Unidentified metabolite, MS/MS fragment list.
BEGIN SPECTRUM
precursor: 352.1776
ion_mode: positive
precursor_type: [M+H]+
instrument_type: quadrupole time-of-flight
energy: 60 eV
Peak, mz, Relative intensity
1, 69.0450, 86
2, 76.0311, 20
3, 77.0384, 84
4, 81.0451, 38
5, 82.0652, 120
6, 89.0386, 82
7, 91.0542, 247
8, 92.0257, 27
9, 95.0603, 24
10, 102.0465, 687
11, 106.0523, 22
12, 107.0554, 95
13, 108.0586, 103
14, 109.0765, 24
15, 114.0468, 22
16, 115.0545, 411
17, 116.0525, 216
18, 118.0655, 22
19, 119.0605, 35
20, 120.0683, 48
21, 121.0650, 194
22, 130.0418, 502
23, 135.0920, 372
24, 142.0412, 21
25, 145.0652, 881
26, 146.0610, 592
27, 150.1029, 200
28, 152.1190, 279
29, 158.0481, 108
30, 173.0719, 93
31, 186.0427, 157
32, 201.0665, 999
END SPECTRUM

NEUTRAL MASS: 351.1695
PRECURSOR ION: C19H22N5O2+
FRAGMENTS: 201.0665 C11H9N2O2+; 173.0719 C10H9N2O+; 152.1190 C8H14N3+; 150.1029 C8H12N3+; 135.0920 C8H11N2+; 130.0418 C7H4N3+; 91.0542 C7H7+; 82.0652 C5H8N+
DIAGNOSTIC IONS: 77.0384 = phenyl
FORMULA: C19H21N5O2
RDBE: 12
GROUPS: amide; methoxy; benzene ring; piperidine; imidazole; pyrazole
SMILES: COc1cccc(-c2cc(C(=O)N3CCC(c4ncc[nH]4)CC3)[nH]n2)c1
